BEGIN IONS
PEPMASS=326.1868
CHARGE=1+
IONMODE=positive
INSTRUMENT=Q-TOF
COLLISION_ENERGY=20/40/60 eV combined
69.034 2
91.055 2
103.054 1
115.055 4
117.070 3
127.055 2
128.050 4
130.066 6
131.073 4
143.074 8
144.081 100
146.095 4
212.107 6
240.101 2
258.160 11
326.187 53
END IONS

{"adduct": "[M+H]+", "neutral_mass": "325.1790", "precursor_ion": "C19H24N3O2+", "formula": "C19H23N3O2", "groups": "amide; benzene ring; indole; piperazine", "smiles": "Cc1cc2ccccc2n1CC(=O)N1CCN(C(=O)C2CC2)CC1"}
